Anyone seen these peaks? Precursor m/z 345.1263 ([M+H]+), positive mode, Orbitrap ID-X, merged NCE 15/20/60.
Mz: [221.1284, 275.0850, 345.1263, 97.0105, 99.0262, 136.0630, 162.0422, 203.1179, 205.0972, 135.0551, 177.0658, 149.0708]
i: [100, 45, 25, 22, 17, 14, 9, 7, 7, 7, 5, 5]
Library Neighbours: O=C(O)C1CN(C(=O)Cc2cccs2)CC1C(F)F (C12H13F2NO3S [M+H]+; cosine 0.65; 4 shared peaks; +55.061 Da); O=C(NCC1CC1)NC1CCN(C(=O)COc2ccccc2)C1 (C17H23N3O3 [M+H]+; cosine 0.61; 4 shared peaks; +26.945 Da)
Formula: C18H20N2O3S
Precursor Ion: C18H21N2O3S+
Fragments: 275.0850 C14H15N2O2S+; 221.1284 C12H17N2O2+; 97.0105 C5H5S+
Smiles: C1(=O)N(C)c2cc(NC(=O)Cc3cccs3)ccc2OCC1(C)C
